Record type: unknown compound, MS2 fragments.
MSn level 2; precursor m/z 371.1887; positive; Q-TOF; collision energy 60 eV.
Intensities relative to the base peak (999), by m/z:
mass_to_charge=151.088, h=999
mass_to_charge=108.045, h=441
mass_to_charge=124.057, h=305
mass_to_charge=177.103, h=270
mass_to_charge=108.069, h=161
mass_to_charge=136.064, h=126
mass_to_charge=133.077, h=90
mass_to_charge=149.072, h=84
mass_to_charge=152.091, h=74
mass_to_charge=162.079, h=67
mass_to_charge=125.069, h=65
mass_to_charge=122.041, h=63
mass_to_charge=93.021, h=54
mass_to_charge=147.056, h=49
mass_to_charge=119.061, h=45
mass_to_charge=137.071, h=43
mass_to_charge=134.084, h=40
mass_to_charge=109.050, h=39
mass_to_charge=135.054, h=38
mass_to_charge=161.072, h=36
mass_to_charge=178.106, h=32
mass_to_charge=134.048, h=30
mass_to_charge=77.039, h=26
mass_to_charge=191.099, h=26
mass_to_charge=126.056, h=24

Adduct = [M+H]+
Neutral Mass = 370.1805
Precursor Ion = C20H24FN4O2+
Fragments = 162.079 C9H10N2O+, 124.057 C7H7FN+, 122.041 C7H5FN+
Formula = C20H23FN4O2
Rdbe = 11
Groups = lactam; methoxy; tertiary amine; benzene ring; pyridine; piperazine; aryl fluoride
Smiles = COc1ccnc(N2CCN(C3CCN(c4ccccc4F)C3=O)CC2)c1
